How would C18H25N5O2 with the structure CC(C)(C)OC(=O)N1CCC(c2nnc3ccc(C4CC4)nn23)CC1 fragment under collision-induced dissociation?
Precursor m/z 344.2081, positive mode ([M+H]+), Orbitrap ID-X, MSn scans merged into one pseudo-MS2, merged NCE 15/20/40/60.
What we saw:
{"peak_list": [[79.0542,0.03],[81.0447,0.03],[82.0651,0.11],[109.0760,0.03],[121.0508,0.02],[134.0713,0.03],[159.0665,0.04],[161.0822,0.08],[171.0666,0.03],[185.0822,0.03],[187.0979,0.14],[227.1293,0.13],[230.1038,0.03],[244.1558,0.27],[270.1351,0.99],[288.1458,1.00]]}
